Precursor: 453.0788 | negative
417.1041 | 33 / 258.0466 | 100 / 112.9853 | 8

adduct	[M+Cl]-
neutral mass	418.1100
formula	C22H18N4O3S
fragments	417.1041 C22H17N4O3S-
name	N-{4-[(5-PHENYL-1,3,4-OXADIAZOL-2-YL)METHOXY]PHENYL}-2-(PYRIDIN-4-YLSULFANYL)ACETAMIDE
smiles	O=C(CSc1ccncc1)Nc1ccc(OCc2nnc(-c3ccccc3)o2)cc1
instrument	Orbitrap ID-X
collision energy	NCE 20
